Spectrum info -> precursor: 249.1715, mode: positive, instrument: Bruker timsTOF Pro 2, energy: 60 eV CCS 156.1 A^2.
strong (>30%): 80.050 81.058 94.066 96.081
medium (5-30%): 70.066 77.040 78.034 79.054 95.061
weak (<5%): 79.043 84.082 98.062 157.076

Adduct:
[M+H-CH3OH]+
Which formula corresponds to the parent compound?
C14H24N4O2
Which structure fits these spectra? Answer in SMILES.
COC(C(=O)N(C)C1CCN(C)CC1)c1cnn(C)c1
Name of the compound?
2-methoxy-N-methyl-2-(1-methyl-1H-pyrazol-4-yl)-N-(1-methylpiperidin-4-yl)acetamide
